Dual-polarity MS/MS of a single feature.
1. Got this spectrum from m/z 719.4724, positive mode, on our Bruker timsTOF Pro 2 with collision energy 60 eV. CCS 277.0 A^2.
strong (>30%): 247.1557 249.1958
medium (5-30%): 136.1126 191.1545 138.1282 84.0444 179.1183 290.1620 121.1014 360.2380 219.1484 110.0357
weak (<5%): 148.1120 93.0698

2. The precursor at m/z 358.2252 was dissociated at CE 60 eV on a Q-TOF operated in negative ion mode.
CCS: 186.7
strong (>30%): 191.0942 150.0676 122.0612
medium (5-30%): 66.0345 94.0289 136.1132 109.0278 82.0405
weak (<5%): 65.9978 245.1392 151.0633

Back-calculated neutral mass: 359.2326 from 719.4724 as [2M+H]+, 359.2325 from 358.2252 as [M-H]-.
{"formula": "C19H29N5O2", "fragments": "from the [2M+H]+ precursor, 249.1958 C15H25N2O+; 247.1557 C13H19N4O+; 191.1545 C12H19N2+; 138.1282 C9H16N+; 136.1126 C9H14N+", "smiles": "C1(NC(=O)CC2(C)CC2)C2CCCN(C(=O)c3n[nH]nc3C)C2C1(C)C"}
